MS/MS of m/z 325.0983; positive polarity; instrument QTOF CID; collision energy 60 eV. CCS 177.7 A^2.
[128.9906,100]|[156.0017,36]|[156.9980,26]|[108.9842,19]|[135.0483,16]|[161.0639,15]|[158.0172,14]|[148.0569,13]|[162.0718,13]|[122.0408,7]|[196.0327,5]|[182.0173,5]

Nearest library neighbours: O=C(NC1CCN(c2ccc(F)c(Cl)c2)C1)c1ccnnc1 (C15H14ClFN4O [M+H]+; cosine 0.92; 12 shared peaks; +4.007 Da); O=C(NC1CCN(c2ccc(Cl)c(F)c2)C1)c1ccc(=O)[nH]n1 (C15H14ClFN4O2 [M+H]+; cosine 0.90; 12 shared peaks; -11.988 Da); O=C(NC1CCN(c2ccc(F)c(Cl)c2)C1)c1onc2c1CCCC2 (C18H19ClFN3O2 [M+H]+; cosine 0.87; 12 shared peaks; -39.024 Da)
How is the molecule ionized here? [M+H]+
Suggest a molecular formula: C13H14ClFN6O
Interpreted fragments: 156.0017 C7H4ClFN+; 128.9906 C6H3ClF+; 108.9842 C6H2Cl+
2D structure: O=C(Cn1cnnn1)NC1CCN(c2ccc(Cl)c(F)c2)C1
